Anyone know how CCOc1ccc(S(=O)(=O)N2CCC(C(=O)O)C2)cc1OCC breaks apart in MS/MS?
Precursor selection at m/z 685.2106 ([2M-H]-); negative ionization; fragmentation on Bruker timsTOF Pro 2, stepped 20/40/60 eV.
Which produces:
m/z | Abundance
---: | ---:
342.102 | 1.000
298.112 | 0.497
228.033 | 0.077
244.065 | 0.032
Ion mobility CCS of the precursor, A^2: 242.2
